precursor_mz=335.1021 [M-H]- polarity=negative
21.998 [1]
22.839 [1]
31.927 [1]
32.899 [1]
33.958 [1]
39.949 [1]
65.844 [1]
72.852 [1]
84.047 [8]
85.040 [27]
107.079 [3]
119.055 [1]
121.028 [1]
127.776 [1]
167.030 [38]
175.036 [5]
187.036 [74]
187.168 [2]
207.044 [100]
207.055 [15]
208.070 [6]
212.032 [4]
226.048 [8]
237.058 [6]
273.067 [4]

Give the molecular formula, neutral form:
C17H15F3N2O2
Exercise: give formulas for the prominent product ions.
207.044 C12H6F3-, 187.036 C12H5F2-, 167.030 C12H4F-
Which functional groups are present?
amide, benzene ring, aryl fluoride
Report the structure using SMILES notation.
c1(C(=O)NCCNC(C)=O)ccc(-c2cc(F)c(F)c(F)c2)cc1
Instrument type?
Bruker timsTOF Pro 2
Collision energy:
60 eV
Collision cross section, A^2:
192.3
